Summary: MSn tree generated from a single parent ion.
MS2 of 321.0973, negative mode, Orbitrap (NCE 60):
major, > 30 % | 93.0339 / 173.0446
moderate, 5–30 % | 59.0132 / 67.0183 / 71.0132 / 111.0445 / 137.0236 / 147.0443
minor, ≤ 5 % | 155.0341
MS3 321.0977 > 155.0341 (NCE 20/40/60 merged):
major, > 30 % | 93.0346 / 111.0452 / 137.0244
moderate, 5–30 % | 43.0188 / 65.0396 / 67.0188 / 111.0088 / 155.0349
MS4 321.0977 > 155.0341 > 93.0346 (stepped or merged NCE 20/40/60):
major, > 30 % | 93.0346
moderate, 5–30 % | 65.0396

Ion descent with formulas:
C16H17O7- -(C9H10O3)-> C7H7O4- -(CH2O3)-> C6H5O-
Adduct	[M-H]-
Formula	C16H18O7
Np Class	Shikimates and Phenylpropanoids; Phenylpropanoids (C6-C3)
Name	4-O-Cinnamoylquinic acid
Smiles	O=C(C=Cc1ccccc1)OC1C(O)CC(O)(C(=O)O)CC1O
Main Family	Santalaceae
